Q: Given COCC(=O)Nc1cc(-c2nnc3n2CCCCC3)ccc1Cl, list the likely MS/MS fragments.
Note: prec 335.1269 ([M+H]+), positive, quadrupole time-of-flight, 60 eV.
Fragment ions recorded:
152.014 17
153.022 16
165.022 71
185.083 19
189.067 21
213.077 15 C11H9N4O+
219.043 16 C10H8ClN4+
220.052 100
233.060 65
244.096 15 C12H12N4O2+
275.107 34 C14H16ClN4+
Ion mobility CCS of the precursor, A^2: 179.1
